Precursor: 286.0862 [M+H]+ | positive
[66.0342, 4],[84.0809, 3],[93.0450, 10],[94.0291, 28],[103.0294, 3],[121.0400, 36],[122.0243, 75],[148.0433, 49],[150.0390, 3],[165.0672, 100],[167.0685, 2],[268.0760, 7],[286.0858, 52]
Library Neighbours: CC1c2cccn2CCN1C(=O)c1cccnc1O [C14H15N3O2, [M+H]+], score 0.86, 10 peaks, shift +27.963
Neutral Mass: 285.0783
Candidate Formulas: C11H15N3O4S (+2.1 ppm), C10H18F2NO2PS (+8.9 ppm), C8H19N3O4S2 (-9.7 ppm); 39 CHNOPSFCl formulas within 10 ppm
Formula: C11H15N3O4S
Fragments: 165.0672 C8H9N2O2+; 148.0433 C5H10NO2S+; 122.0243 C6H4NO2+; 121.0400 C6H5N2O+; 94.0291 C5H4NO+
Smiles: O=C(NCCN1CCCS1(=O)=O)c1cccnc1O
Instrument: Bruker timsTOF Pro 2
Collision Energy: 20/40/60 eV combined
Ccs: 158.5
